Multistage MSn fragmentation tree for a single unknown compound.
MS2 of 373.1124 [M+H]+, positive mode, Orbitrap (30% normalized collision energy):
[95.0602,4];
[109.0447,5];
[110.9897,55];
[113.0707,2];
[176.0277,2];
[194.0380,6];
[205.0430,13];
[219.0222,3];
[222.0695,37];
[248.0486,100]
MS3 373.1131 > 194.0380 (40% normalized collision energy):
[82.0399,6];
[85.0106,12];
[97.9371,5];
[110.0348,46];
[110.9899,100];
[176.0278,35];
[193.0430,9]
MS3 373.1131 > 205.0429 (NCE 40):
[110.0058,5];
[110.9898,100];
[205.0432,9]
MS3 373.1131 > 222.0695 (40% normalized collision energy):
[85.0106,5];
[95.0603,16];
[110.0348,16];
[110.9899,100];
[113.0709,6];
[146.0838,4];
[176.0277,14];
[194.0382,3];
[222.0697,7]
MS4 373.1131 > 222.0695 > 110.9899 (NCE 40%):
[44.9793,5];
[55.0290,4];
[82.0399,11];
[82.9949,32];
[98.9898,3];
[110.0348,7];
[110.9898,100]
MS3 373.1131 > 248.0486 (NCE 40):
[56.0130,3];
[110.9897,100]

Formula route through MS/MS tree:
C18H18FN4O2S+ -(C10H10FNO)-> C8H8N3OS+
C18H18FN4O2S+ -(C8H9FN2O)-> C10H9N2OS+
C18H18FN4O2S+ -(C8H6FNO)-> C10H12N3OS+
C18H18FN4O2S+ -(C7H8FN)-> C11H10N3O2S+
Question: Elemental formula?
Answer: C18H17FN4O2S
Question: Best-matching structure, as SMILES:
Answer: O=C(NCc1cccc(F)c1)N1CCC(c2noc(-c3cccs3)n2)C1
